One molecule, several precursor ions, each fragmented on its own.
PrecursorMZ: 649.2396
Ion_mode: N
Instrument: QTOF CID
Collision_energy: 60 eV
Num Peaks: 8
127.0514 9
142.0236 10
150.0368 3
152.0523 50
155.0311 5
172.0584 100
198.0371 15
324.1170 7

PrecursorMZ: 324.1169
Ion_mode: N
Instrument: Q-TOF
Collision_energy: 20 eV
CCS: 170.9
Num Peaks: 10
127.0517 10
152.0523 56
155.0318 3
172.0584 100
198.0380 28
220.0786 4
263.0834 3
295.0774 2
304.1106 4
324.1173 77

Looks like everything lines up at 325.1234 from 649.2396 as [2M-H]-; 325.1242 from 324.1169 as [M-H]- neutral.
FORMULA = C15H17F2N3O3
FRAGMENTS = from the [M-H]- precursor, 304.1106 C15H15FN3O3-; 263.0834 C13H12FN2O3-; 198.0380 C9H6F2NO2-; 172.0584 C8H8F2NO-; 127.0517 C5H7N2O2-
SMILES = CCc1onc(C)c1NC(=O)NCCc1c(F)cc(O)cc1F
